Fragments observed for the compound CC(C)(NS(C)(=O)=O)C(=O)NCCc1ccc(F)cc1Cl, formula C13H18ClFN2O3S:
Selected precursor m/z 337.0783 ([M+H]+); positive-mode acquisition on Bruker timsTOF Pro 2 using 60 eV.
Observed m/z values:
75.023; 11 = C6H3+
78.985; 2 = CH3O2S+
95.028; 3
96.036; 2 = C6H5F+
101.039; 100 = C8H5+
102.046; 46 = C8H6+
121.045; 66 = C8H6F+
129.045; 6
137.016; 38 = C8H6Cl+
157.022; 66 = C8H7ClF+
